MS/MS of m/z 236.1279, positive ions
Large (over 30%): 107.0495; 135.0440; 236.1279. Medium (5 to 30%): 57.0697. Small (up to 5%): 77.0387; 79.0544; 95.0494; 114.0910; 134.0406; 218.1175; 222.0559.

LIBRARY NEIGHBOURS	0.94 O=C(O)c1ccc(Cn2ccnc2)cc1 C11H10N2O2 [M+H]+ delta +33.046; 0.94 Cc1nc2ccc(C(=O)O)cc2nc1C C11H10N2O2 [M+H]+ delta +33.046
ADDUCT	[M+H]+
CANDIDATE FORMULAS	C13H17NO3 (-0.9 ppm), C7H18N5O2P (+3.5 ppm), C6H17N7OS (-3.9 ppm); 5 CHNOPSFCl formulas within 5 ppm
FORMULA	C13H17NO3
RDBE	6
NAME	4-[(2,2-DIMETHYLPROPANAMIDO)METHYL]BENZOIC ACID
SMILES	CC(C)(C)C(=O)NCc1ccc(C(=O)O)cc1
INSTRUMENT	Orbitrap ID-X
COLLISION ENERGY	NCE 20/30/60 merged
